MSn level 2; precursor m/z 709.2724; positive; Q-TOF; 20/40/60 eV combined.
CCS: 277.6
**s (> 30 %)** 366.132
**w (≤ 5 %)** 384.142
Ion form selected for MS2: [2M+Na]+. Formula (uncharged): C19H21NO5.
